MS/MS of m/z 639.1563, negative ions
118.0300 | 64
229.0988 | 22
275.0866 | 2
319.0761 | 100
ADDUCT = [2M-H]-
FORMULA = C15H16N2O4S
FRAGMENTS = 319.0761 C15H15N2O4S-; 229.0988 C13H13N2O2-; 118.0300 C7H4NO-
SMILES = CC(Oc1ccccc1C#N)C(=O)NC1(C(=O)O)CCSC1
INSTRUMENT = Bruker timsTOF Pro 2
COLLISION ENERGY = stepped 20/40/60 eV
CCS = 242.5
